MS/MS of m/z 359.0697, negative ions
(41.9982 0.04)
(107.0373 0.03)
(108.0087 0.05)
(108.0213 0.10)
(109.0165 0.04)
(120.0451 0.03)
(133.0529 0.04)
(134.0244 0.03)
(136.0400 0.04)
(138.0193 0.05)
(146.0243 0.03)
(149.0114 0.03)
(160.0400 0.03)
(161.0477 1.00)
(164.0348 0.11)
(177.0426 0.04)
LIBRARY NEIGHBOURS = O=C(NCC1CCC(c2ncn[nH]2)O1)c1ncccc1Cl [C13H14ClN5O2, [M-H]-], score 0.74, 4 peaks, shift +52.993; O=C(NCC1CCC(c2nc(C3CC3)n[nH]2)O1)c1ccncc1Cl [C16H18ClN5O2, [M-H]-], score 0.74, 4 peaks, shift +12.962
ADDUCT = [M-H]-
CANDIDATE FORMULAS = C10H19ClFN4O5P (+1.2 ppm), C17H16N2O5S (-2.8 ppm), C10H21N2O8PS (+3.8 ppm), C16H14FN4O3P (-4.9 ppm); 67 CHNOPSFCl formulas within 5 ppm
FORMULA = C17H16N2O5S
FRAGMENTS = 161.0477 C9H7NO2-; 136.0400 C7H6NO2-; 41.9982 CNO-
SMILES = c1c(S(=O)(=O)N2CCOc3ccccc32)ccc2c1NC(=O)C(C)O2
INSTRUMENT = Orbitrap ID-X
COLLISION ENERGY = 60% (normalized)
